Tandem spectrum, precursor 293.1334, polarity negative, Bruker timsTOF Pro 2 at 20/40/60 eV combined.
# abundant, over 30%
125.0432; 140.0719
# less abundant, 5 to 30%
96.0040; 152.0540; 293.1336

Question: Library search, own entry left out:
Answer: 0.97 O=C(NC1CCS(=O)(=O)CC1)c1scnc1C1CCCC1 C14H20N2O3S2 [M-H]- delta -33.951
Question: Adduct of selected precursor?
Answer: [M-H]-
Question: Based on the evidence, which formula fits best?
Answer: C15H22N2O2S
Question: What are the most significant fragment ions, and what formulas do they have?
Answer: 152.0540 C8H10NS-; 140.0719 C7H10NO2-; 96.0040 C5H4S-
Question: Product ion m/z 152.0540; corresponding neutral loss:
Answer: C7H11NO2
Question: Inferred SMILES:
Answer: O=C(NCC(O)C1CCC1)c1scnc1C1CCCC1
